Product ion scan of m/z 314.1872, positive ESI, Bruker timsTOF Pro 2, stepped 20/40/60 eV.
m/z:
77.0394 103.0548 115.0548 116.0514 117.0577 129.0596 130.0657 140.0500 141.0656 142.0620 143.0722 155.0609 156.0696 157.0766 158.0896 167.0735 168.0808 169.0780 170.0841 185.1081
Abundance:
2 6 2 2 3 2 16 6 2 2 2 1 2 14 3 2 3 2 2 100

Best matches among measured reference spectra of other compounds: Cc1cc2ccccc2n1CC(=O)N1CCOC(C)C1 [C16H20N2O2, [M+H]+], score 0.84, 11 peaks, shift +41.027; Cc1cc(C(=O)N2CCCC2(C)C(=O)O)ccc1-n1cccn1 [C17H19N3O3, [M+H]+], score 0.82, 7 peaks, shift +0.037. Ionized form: [M+H]+. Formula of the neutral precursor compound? C18H23N3O2. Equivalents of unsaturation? 9. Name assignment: 2-{1-[(1-ethyl-3-phenyl-1H-pyrazol-4-yl)methyl]pyrrolidin-2-yl}acetic acid. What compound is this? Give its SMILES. CCn1cc(CN2CCCC2CC(=O)O)c(-c2ccccc2)n1.
